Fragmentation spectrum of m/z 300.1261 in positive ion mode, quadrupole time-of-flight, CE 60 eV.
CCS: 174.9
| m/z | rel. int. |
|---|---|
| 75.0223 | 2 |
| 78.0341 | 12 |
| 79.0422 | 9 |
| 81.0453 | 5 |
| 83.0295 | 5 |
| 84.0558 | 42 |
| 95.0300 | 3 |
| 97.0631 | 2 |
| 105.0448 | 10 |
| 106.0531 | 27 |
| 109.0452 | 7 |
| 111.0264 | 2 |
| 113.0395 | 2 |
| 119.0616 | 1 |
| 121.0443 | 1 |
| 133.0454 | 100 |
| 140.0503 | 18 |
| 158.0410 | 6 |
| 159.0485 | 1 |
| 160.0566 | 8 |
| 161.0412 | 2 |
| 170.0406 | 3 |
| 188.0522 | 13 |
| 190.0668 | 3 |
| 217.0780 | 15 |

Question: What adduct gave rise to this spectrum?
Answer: [M+H]+
Question: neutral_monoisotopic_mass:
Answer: 299.1182
Question: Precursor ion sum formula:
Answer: C15H15FN5O+
Question: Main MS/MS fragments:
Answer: 217.0780 C12H10FN2O+, 188.0522 C11H7FNO+, 105.0448 C6H5N2+, 84.0558 C3H6N3+, 78.0341 C5H4N+
Question: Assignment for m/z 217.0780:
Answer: C12H10FN2O+
Question: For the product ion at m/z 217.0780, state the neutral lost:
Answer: C3H5N3
Question: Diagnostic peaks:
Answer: 109.0452 = fluorobenzyl
Question: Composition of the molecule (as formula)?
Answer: C15H14FN5O
Question: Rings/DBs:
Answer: 11
Question: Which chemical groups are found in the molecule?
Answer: aniline nitrogen; benzene ring; pyridine; aryl fluoride
Question: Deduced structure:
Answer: Cn1nncc1CNc1ccc(Oc2ccc(F)cc2)cn1
